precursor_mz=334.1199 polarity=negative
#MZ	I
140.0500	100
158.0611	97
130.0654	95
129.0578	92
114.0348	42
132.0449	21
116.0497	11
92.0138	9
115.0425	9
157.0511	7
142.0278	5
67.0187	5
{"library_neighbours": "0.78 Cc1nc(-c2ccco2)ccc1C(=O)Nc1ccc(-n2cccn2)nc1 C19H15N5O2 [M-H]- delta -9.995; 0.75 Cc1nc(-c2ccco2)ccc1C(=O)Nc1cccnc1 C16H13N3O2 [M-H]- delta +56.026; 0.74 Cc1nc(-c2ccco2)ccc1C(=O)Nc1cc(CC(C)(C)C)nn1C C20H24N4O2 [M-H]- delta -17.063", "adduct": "[M-H]-", "formula": "C19H17N3O3", "fragments": "158.0611 C10H8NO-, 140.0500 C10H6N-, 132.0449 C8H6NO-, 130.0654 C9H8N-, 116.0497 C8H6N-, 115.0425 C8H5N-, 114.0348 C8H4N-, 67.0187 C4H3O-", "groups": "amide, benzene ring, pyridine, furan", "smiles": "Cc1nc(-c2ccco2)ccc1C(=O)Nc1cccc(C(N)=O)c1C", "instrument": "Bruker timsTOF Pro 2", "collision_energy": "60 eV", "ccs": "187.2"}
